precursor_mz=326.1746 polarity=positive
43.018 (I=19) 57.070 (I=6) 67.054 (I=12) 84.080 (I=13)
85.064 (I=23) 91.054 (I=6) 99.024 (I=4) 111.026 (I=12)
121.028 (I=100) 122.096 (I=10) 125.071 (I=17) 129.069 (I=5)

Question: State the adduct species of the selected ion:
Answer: [M+H]+
Question: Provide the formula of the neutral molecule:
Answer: C20H23NO3
Question: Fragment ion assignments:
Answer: 129.069 C10H9+, 122.096 C8H12N+, 121.028 C7H5O2+, 91.054 C7H7+, 85.064 C5H9O+, 67.054 C5H7+, 57.070 C4H9+, 43.018 C2H3O+
Question: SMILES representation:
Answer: Cc1cccc(C)c1NC(=O)c1ccc(OCC2CCCO2)cc1
Question: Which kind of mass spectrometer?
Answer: Orbitrap ID-X
Question: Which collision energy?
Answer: NCE 60%
